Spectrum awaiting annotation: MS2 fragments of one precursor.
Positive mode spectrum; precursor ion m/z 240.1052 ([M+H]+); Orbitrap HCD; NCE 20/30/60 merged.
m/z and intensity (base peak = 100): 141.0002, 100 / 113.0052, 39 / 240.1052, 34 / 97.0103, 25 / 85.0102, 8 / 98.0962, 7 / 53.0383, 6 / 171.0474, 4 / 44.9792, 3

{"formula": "C12H17NO2S", "smiles": "c1(C(=O)O)ccc(CN2CCCC(C)C2)s1"}
